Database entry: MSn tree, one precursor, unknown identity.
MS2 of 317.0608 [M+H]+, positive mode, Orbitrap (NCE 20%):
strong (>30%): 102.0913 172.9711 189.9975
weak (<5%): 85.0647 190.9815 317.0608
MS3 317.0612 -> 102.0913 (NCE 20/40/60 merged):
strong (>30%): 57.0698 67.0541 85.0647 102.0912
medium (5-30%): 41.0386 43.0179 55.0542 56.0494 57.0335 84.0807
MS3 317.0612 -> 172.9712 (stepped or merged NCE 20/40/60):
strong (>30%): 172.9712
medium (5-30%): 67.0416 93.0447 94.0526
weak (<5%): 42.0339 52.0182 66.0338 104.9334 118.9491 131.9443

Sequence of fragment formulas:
C11H18BrN4O2+ -(C6H6BrN3O)-> C5H12NO+
C11H18BrN4O2+ -(C6H12N2O2)-> C5H6BrN2+
{"formula": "C11H17BrN4O2", "smiles": "Cn1cc(Br)c(CNC(=O)NC2CCCOC2)n1"}
